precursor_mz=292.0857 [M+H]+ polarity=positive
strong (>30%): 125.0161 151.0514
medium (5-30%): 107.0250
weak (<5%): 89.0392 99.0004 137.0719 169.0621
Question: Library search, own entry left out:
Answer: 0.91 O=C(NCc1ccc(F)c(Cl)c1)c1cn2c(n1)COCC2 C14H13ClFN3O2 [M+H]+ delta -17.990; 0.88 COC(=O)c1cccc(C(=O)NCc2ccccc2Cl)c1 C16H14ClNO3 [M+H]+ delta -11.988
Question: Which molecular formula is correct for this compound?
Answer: C14H14ClN3O2
Question: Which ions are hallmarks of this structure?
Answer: 125.0161 = chlorobenzyl
Question: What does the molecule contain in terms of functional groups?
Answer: amide, benzene ring, imidazole, aryl chloride
Question: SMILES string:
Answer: O=C(NCc1ccc(Cl)cc1)c1cn2c(n1)COCC2
Question: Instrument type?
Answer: Bruker timsTOF Pro 2
Question: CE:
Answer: 40 eV
Question: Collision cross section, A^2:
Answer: 174.3
